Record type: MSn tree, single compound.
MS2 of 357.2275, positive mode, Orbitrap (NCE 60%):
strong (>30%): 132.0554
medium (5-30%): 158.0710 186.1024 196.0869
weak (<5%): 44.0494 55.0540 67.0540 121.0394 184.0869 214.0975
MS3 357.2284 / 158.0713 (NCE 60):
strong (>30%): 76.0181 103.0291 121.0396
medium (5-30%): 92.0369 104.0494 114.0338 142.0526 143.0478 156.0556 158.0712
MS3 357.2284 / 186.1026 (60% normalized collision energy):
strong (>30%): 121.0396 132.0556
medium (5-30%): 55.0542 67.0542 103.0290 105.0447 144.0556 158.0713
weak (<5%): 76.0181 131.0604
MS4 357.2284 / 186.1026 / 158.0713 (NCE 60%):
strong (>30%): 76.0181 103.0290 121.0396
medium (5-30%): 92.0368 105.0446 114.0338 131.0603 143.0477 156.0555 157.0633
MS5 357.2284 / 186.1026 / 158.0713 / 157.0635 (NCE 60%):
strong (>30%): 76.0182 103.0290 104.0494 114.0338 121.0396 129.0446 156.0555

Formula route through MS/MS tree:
C20H29N4O2+, minus C11H21NO2 gives C9H8N3+
C20H29N4O2+, minus C9H17NO2 gives C11H12N3+, minus C2H4 gives C9H8N3+, minus H gives C9H7N3+
Adduct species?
[M+H]+
Neutral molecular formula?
C20H28N4O2
Q: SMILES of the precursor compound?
CC(C)C1CN(C(=O)C2CCN(c3ccc(C#N)cn3)CC2)CCCO1
